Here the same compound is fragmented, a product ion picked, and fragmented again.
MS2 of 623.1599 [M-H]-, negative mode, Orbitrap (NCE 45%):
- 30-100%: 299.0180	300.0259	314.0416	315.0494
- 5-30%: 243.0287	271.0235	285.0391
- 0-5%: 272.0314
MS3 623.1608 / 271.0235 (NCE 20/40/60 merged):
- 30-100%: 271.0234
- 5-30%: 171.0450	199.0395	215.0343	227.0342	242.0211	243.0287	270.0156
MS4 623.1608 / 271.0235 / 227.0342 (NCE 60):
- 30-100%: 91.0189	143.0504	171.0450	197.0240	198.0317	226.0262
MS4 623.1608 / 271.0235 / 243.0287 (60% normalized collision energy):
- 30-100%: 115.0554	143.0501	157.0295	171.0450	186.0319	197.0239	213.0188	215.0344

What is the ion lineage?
C28H31O16-, minus C14H24O10 gives C14H7O6-, minus CO2 gives C13H7O4-
C28H31O16-, minus C14H24O10 gives C14H7O6-, minus CO gives C13H7O5-
- Suggest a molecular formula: C28H32O16
- Biosynthetic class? Shikimates and Phenylpropanoids > Flavonoids
- SMILES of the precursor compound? COc1cc(-c2oc3cc(O)cc(O)c3c(=O)c2OC2OC(COC3OC(C)C(O)C(O)C3O)C(O)C(O)C2O)ccc1O
- Occurs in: Calendula officinalis, Ginkgo biloba, Artemisia capillaris, among others
